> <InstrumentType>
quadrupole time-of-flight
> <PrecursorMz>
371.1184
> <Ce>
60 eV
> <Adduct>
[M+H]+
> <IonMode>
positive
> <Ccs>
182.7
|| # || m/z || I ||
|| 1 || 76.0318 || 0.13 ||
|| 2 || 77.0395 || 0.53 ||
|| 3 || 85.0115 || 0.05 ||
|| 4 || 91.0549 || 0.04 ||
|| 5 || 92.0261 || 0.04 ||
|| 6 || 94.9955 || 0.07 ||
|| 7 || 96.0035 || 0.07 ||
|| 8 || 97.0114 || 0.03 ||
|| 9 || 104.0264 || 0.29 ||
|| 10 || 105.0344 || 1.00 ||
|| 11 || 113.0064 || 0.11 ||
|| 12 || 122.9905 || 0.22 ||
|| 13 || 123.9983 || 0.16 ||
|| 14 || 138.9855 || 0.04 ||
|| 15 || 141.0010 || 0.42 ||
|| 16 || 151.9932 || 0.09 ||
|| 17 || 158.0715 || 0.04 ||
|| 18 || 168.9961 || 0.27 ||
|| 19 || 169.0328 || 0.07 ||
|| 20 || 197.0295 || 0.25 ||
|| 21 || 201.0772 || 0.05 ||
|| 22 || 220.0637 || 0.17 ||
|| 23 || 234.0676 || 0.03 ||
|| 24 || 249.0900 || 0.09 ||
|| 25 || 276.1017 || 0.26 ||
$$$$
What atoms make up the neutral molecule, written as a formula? C18H18N4O3S
Structure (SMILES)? c1c(C(=O)Nc2cccc(-c3ncn(C)n3)c2)cccc1S(=O)(=O)CC
